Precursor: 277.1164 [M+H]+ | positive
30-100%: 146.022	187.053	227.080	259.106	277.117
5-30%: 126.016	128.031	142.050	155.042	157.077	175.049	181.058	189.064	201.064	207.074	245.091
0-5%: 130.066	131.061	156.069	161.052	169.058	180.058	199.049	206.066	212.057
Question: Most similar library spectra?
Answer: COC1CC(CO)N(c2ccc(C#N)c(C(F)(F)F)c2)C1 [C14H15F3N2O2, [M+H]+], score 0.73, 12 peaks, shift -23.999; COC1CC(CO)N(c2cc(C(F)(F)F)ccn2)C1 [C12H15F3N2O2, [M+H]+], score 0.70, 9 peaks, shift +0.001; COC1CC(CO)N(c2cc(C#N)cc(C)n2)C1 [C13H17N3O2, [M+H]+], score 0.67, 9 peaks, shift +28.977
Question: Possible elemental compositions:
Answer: C14H19ClF2O (-0.5 ppm), C12H15F3N2O2 (+2.0 ppm), C9H16F4N2O3 (-2.1 ppm), C9H16N4O6 (+7.7 ppm), C14H22ClFS (-8.5 ppm); 20 CHNOPSFCl formulas within 10 ppm
Question: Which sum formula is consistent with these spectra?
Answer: C12H15F3N2O2
Question: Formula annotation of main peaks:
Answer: 259.106 C12H14F3N2O+, 227.080 C11H10F3N2+, 146.022 C6H3F3N+
Question: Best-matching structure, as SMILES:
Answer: COC1CC(CO)N(c2cccc(C(F)(F)F)n2)C1
Question: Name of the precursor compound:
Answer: [(2S,4S)-4-methoxy-1-[6-(trifluoromethyl)pyridin-2-yl]pyrrolidin-2-yl]methanol
Question: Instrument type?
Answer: Bruker timsTOF Pro 2
Question: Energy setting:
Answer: 20/40/60 eV combined
Question: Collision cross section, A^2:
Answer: 152.2
